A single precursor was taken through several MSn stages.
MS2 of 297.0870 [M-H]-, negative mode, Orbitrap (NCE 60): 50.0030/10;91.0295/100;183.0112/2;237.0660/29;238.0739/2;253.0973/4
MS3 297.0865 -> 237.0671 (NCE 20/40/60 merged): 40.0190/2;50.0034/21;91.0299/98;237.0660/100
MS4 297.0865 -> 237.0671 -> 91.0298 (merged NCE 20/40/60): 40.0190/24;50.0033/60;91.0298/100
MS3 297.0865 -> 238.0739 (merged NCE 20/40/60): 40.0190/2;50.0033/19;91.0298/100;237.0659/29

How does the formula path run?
C16H13N2O4- -(C2H4O2)-> C14H9N2O2-
C16H13N2O4- -(C2H3O2)-> C14H10N2O2-
MolecularFormula: C16H14N2O4
Into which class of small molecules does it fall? Organoheterocyclic compounds > Benzopyrans > 1-benzopyrans
Annotated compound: amlexanox
In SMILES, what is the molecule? CC(C)c1ccc2oc3nc(N)c(C(=O)O)cc3c(=O)c2c1
